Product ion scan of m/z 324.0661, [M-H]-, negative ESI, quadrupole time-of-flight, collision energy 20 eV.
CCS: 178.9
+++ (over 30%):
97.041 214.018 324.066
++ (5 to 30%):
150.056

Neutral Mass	325.0732
Candidate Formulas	C13H15N3O5S (+0.4 ppm), C19H13F2NS (-0.9 ppm), C10H13F2N3O7 (+3.8 ppm), C14H16NO6P (+5.7 ppm), C13H18ClF2NO2S (+5.8 ppm); 78 CHNOPSFCl formulas within 10 ppm
Formula	C13H15N3O5S
Fragments	214.018 C8H8NO4S-, 97.041 C4H5N2O-
Smiles	COC(=O)c1ccc(S(=O)(=O)NCCc2nc(C)no2)cc1
